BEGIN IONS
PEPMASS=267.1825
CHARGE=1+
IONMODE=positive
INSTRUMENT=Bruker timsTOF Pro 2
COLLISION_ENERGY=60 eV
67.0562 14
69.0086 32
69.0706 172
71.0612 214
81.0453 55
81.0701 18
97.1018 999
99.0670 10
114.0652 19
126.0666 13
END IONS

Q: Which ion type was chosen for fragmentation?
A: [M+H]+
Q: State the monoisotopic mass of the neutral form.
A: 266.1743
Q: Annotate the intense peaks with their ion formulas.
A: 97.1018 C7H13+, 69.0706 C5H9+, 69.0086 C2HN2O+
Q: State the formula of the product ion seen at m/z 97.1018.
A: C7H13+
Q: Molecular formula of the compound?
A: C13H22N4O2
Q: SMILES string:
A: o1nc(N(C)C)nc1CNC(=O)C1(CC)CCCC1
